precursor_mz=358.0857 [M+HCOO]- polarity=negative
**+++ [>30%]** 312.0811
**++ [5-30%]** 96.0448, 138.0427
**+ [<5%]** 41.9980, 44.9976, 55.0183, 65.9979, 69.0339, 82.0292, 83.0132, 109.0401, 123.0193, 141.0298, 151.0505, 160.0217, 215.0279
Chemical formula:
C16H15N3O2S
Elemental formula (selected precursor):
C17H16N3O4S-
Is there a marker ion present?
41.9980 = cyanate
Give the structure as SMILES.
Cc1noc(C)c1C(=O)NCc1ccnc(-c2cccs2)c1
Instrument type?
Orbitrap ID-X
Which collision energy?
NCE 15/20/60 merged
